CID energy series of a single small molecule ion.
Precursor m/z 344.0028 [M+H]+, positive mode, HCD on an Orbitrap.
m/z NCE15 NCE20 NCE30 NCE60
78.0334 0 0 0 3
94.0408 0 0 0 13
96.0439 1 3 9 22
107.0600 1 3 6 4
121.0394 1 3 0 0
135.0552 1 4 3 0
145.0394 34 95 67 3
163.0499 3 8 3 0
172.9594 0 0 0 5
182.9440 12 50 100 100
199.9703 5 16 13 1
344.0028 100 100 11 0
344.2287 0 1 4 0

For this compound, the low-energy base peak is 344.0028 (C15H11BrN3O2+) and the high-energy base peak is 182.9440 (C7H4BrO+).
1. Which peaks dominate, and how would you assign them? 199.9703 C7H7BrNO+; 182.9440 C7H4BrO+; 145.0394 C8H5N2O+
2. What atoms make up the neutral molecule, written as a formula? C15H10BrN3O2
3. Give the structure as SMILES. O=C(Nc1cc(-c2ccccn2)no1)c1ccccc1Br
4. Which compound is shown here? 2-BROMO-N-[3-(PYRIDIN-2-YL)-1,2-OXAZOL-5-YL]BENZAMIDE
